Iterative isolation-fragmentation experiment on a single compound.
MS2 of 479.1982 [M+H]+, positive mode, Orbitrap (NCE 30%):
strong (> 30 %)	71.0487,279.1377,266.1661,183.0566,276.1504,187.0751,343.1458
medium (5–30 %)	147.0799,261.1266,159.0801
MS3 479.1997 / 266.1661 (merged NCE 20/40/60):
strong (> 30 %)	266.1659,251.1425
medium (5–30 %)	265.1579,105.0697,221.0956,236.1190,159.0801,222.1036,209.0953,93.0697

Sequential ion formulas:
C26H33ClFO5+, minus C7H11ClFO4 gives C19H22O+
1. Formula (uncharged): C26H32ClFO5
2. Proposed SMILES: CCCC(=O)OC1(C(=O)CCl)C(C)CC2C3CCC4=CC(=O)C=CC4(C)C3(F)C(=O)CC21C
3. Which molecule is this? clobetasone butyrate
